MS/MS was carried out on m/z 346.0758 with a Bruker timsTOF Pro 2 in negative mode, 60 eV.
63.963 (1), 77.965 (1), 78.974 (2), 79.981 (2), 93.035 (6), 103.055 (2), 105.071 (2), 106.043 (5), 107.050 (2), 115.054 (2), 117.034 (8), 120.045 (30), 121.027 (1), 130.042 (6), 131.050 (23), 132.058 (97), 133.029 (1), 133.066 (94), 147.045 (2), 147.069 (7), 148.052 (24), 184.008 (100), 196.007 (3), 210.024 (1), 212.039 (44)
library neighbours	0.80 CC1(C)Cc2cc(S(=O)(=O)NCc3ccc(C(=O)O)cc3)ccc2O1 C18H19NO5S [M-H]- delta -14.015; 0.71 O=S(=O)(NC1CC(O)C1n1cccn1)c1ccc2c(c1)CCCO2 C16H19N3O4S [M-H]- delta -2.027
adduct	[M-H]-
candidate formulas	C17H17NO5S (+1.0 ppm), C10H23ClN3O4PS (-1.3 ppm), C11H18N5O4PS (+3.9 ppm), C11H22ClNO7S (+7.3 ppm), C17H14FNO6 (+7.4 ppm); 85 CHNOPSFCl formulas within 10 ppm
formula	C17H17NO5S
precursor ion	C17H16NO5S-
fragments	212.039 C9H10NO3S-, 184.008 C7H6NO3S-, 133.066 C9H9O-, 132.058 C9H8O-, 131.050 C9H7O-, 120.045 C7H6NO-, 117.034 C8H5O-, 93.035 C6H5O-
smiles	O=C(O)c1cccc(CNS(=O)(=O)c2ccc3c(c2)CCCO3)c1
